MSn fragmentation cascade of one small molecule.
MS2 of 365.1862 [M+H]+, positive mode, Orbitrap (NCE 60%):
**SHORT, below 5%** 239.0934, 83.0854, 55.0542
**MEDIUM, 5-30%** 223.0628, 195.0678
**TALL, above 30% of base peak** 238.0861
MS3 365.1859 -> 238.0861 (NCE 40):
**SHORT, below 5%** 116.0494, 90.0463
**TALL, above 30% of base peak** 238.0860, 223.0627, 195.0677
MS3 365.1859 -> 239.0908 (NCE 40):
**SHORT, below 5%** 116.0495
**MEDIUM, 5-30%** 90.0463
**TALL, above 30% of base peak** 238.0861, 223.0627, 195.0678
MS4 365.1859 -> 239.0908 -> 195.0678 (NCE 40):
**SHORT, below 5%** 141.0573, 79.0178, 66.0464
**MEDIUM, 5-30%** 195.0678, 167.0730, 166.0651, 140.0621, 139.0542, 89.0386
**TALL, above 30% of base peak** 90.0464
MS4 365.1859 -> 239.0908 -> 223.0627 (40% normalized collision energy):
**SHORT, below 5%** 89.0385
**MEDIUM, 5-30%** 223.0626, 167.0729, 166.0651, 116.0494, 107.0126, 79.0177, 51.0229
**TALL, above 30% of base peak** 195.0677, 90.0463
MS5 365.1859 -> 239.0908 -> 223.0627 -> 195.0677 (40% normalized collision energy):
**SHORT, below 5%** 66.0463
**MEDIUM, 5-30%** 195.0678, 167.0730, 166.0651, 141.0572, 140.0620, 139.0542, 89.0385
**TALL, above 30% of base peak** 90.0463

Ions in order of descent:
C22H25N2O3+ -(C7H13NO)-> C15H12NO2+
What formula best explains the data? C22H24N2O3. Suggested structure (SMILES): COc1ccc2oc(-c3ccc(CNC(=O)C4CCCCC4)cc3)nc2c1.
